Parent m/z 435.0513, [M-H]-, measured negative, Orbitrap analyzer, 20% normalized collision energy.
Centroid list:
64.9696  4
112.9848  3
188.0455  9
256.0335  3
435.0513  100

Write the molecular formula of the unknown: C19H20N2O4S3. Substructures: sulfonamide, benzene ring, thiophene, thiazole. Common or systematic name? N-[(2H-1,3-BENZODIOXOL-5-YL)METHYL]-4-(4-TERT-BUTYL-1,3-THIAZOL-2-YL)THIOPHENE-2-SULFONAMIDE. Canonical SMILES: CC(C)(C)c1csc(-c2csc(S(=O)(=O)NCc3ccc4c(c3)OCO4)c2)n1.
